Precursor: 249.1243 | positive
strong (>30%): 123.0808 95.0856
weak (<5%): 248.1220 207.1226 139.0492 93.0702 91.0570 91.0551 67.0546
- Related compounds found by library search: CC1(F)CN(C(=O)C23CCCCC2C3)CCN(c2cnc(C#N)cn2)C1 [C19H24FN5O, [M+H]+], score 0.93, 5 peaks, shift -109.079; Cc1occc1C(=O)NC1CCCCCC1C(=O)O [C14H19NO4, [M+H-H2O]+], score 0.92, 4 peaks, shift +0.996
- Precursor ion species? [M+H-H2O]+
- Chemical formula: C13H18N2O4
- RDBE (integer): 6
- Tentative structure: Cc1cc(C(=O)NC2CCCCCC2C(=O)O)on1
- Instrument: Bruker timsTOF Pro 2
- Collision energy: 20 eV
- CCS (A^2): 158.1
